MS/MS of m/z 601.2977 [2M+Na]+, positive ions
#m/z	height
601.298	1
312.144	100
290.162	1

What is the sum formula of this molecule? C14H19N5O2. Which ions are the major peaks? 312.144 C14H19N5NaO2+. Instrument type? Bruker timsTOF Pro 2. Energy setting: 20 eV. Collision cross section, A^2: 235.5.
